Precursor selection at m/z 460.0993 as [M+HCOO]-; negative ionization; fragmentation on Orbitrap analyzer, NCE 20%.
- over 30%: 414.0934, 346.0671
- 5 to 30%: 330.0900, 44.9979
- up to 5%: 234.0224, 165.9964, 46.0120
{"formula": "C22H22ClNO3S", "smiles": "O=C(NCC(O)(c1ccsc1)c1ccco1)C1(c2ccc(Cl)cc2)CCCC1"}
